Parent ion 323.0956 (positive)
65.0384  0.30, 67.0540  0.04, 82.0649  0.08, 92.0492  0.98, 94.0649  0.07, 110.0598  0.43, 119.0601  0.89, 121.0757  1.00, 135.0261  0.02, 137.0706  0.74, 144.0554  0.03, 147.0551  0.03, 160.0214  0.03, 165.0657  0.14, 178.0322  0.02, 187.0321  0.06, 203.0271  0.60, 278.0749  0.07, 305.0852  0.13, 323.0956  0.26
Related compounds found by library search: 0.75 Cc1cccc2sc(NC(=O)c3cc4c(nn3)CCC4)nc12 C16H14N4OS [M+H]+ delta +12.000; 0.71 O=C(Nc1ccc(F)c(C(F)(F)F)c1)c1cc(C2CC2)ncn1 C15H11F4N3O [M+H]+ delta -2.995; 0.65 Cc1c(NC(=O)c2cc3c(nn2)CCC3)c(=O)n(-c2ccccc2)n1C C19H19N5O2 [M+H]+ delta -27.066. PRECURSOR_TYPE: [M+H]+. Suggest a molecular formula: C17H14N4OS. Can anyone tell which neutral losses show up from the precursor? H2O (water) to 305.0852. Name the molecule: 6-Cyclopropyl-N-(4-phenyl-1,3-thiazol-2-yl)pyrimidine-4-carboxamide. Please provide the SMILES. O=C(Nc1nc(-c2ccccc2)cs1)c1cc(C2CC2)ncn1. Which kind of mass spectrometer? Orbitrap ID-X. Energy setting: NCE 45.
